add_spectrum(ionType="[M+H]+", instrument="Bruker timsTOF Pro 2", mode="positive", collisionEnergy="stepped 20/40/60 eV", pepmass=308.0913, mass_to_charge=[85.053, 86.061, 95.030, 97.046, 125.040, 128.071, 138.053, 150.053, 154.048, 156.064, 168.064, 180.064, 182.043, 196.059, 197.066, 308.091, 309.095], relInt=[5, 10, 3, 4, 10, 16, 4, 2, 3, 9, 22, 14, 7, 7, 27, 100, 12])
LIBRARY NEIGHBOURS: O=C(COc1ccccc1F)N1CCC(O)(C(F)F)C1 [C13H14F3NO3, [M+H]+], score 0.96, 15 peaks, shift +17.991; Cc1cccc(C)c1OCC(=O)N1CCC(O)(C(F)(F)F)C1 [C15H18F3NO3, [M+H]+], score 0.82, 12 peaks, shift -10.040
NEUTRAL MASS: 307.0832
CANDIDATE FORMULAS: C10H17N3O6S (+0.7 ppm), C13H13F4NO3 (+2.8 ppm), C8H14FN7O3S (-7.4 ppm); 56 CHNOPSFCl formulas within 10 ppm
FORMULA: C13H13F4NO3
GROUPS: amide; alcohol; benzene ring; pyrrolidine; trifluoromethyl; aryl fluoride
SMILES: c1ccc(OCC(=O)N2CCC(O)(C(F)(F)F)C2)c(F)c1
NAME: 2-(2-fluorophenoxy)-1-[3-hydroxy-3-(trifluoromethyl)pyrrolidin-1-yl]ethan-1-one
